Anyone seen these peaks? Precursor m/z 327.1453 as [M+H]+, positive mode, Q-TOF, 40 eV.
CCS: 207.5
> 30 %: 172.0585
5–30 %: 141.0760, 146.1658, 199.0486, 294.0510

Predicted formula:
C17H18N4O3
Structural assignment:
CC1NC(=O)CCC1NC(=O)c1cccc(Oc2cnccn2)c1
